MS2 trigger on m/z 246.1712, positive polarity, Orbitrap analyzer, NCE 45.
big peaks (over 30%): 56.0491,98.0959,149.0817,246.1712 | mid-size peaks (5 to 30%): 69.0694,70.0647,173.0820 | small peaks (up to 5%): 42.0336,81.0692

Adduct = [M+H]+
Neutral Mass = 245.1640
Formula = C13H19N5
Fragments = 173.0820 C9H9N4+; 149.0817 C7H9N4+; 98.0959 C6H12N+; 69.0694 C5H9+; 56.0491 C3H6N+
Rdbe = 7
Smiles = CC1CCNCC1N(C)c1ncnc2[nH]ccc12
